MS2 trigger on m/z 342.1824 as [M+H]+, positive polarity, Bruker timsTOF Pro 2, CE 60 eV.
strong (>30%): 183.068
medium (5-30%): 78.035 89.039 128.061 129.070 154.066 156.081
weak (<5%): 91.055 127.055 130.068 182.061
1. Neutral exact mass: 341.1739
2. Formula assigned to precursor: C19H24N3O3+
3. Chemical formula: C19H23N3O3
4. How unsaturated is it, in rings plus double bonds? 10
5. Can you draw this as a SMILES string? CNC(=O)CC1CN(Cc2cccc(Oc3ccccn3)c2)CC1O
6. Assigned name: rac-2-[(3R,4S)-4-hydroxy-1-{[3-(pyridin-2-yloxy)phenyl]methyl}pyrrolidin-3-yl]-N-methylacetamide
